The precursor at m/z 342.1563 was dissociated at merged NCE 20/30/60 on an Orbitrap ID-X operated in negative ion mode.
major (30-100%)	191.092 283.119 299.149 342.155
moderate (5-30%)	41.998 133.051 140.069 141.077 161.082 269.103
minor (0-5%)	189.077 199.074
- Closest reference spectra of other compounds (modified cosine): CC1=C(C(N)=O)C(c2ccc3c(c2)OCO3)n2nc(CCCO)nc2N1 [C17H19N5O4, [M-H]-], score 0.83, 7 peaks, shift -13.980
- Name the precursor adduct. [M-H]-
- MONOISOTOPIC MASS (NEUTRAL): 343.1644
- Proposed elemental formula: C17H21N5O3
- Note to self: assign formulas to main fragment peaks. 299.149 C16H19N4O2-; 283.119 C15H15N4O2-; 191.092 C9H11N4O-; 133.051 C6H5N4-; 41.998 CNO-
- What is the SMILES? CC1=C(C(N)=O)C(c2ccc(OC)cc2)n2nc(CCCO)nc2N1
